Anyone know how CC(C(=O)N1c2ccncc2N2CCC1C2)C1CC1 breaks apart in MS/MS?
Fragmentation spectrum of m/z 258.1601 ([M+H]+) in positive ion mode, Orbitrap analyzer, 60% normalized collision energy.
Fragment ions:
{"data": [[162.1025, 1.00, "C9H12N3+"], [133.0633, 0.36, "C7H7N3+"], [69.0696, 0.16, "C5H9+"], [41.0384, 0.06, "C3H5+"], [134.0711, 0.03, "C7H8N3+"]]}
